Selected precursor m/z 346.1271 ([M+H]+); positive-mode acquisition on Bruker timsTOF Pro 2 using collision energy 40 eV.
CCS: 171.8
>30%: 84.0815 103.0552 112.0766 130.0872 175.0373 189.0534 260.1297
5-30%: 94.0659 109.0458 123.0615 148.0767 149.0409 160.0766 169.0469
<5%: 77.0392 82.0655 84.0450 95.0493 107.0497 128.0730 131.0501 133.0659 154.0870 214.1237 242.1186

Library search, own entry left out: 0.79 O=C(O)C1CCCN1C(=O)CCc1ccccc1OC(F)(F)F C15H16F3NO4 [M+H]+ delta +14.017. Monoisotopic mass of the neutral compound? 345.1188. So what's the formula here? C16H18F3NO4. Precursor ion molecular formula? C16H19F3NO4+. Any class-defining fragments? 84.0815 = tetrahydropyridinium (piperidine type). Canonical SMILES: O=C(O)C1CCN(C(=O)CCc2ccccc2OC(F)(F)F)CC1.
